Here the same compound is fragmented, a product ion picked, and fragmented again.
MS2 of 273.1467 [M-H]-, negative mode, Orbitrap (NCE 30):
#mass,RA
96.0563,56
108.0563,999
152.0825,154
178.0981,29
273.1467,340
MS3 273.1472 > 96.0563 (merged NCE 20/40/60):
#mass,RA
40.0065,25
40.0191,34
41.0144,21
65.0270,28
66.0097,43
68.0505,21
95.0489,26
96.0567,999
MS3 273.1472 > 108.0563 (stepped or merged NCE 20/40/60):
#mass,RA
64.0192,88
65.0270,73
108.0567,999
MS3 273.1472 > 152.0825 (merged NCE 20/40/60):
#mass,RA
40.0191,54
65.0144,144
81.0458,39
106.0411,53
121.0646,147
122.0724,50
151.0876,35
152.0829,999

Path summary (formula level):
C13H17N6O- -(C9H11N3O)-> C4H6N3-
C13H17N6O- -(C8H11N3O)-> C5H6N3-
C13H17N6O- -(C6H7N3)-> C7H10N3O-
{"formula": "C13H18N6O", "smiles": "n1c(C)cc(N2CC(c3n[nH]c(C)n3)C2)nc1COC"}
